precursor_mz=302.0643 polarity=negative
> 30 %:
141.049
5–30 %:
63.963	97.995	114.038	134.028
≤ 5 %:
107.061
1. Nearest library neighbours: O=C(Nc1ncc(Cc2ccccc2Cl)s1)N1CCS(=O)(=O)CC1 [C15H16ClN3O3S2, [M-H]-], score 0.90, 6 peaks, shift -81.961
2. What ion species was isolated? [M-H]-
3. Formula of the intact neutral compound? C11H17N3O3S2
4. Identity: 1,1-dioxo-N-(5-propyl-1,3-thiazol-2-yl)-1lambda6-thiomorpholine-4-carboxamide
5. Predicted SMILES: CCCc1cnc(NC(=O)N2CCS(=O)(=O)CC2)s1
6. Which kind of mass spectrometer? Bruker timsTOF Pro 2
7. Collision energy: 40 eV
8. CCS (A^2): 172.3
